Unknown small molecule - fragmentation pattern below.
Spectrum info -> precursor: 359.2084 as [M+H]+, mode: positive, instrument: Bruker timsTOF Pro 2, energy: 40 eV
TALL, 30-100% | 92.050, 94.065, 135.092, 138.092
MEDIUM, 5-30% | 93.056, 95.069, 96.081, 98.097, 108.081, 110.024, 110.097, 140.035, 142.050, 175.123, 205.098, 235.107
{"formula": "C19H26N4O3", "groups": "amide; methoxy; tertiary amine; pyridine; piperidine", "smiles": "COCc1nocc1C(=O)N1CCCC(CN(C)Cc2cccnc2)C1"}
